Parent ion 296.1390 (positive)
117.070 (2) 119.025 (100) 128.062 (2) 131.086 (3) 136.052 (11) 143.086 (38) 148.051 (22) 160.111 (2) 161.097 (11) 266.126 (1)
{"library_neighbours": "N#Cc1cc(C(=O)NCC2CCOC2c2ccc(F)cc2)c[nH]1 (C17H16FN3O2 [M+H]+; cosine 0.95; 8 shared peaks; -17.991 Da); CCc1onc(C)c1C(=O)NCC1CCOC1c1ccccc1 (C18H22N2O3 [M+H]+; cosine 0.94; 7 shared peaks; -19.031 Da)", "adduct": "[M+H]+", "candidate_formulas": "C17H17N3O2 (-1.2 ppm), C12H17F4N3O (+3.2 ppm), C10H17N9S (-3.5 ppm), C11H23Cl2N5 (-4.5 ppm), C15H22NO3P (-6.8 ppm); 23 CHNOPSFCl formulas within 10 ppm", "formula": "C17H17N3O2", "groups": "amide; nitrile; benzene ring", "smiles": "N#Cc1cc(C(=O)NCC2CCOC2c2ccccc2)c[nH]1", "instrument": "Bruker timsTOF Pro 2", "collision_energy": "20 eV", "ccs": "175.5"}
